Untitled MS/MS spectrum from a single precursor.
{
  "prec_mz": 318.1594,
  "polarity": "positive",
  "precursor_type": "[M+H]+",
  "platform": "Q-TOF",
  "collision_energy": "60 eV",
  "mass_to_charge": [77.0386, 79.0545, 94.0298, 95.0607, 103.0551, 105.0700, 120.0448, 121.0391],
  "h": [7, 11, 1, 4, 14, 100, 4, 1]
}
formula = C20H19N3O
smiles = c1cc(NCc2ccccc2C)ccc1C(=O)Nc1cccnc1
name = 4-{[(2-methylphenyl)methyl]amino}-N-(pyridin-3-yl)benzamide
